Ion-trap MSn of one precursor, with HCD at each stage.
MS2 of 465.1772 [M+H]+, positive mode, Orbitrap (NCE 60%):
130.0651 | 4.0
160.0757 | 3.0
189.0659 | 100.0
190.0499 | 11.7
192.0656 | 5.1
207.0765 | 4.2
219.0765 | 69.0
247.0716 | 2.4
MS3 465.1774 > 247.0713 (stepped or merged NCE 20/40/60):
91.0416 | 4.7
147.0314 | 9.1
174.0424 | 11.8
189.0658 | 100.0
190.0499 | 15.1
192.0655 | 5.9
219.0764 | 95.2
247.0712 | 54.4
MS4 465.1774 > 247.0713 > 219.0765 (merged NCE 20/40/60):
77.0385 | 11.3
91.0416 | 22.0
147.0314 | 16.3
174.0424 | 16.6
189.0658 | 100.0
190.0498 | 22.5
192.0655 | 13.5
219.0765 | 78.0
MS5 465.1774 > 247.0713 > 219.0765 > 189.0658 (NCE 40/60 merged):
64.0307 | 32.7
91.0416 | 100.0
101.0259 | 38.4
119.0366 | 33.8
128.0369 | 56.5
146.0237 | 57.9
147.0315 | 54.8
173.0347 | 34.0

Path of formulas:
C24H25N4O6+ -(C12H14N2O2)-> C12H11N2O4+ -(CO)-> C11H11N2O3+ -(CH2O)-> C10H9N2O2+
Formula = C24H24N4O6
Smiles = COC(=O)C(Cc1c[nH]c2ccccc12)NC(=O)Cn1cnc2cc(OC)c(OC)cc2c1=O
